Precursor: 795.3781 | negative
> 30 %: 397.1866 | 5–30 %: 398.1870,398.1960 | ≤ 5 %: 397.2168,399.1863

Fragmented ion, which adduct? [2M-H]-. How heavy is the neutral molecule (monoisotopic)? 398.1930. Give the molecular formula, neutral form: C19H25F3N4O2. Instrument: Bruker timsTOF Pro 2. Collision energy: 40 eV. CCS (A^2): 279.1.
